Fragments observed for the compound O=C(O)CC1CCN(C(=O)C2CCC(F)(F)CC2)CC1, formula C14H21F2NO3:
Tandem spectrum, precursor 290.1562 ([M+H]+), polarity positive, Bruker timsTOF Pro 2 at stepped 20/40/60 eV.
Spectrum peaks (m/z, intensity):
+++ [over 30%] | 270.1506 [C14H21FNO3+]
++ [5 to 30%] | 77.0389 [C6H5+], 79.0545 [C6H7+], 82.0653 [C5H8N+], 99.0607 [C6H8F+], 126.0918 [C7H12NO+], 144.1025 [C7H14NO2+], 290.1575 [C14H22F2NO3+]
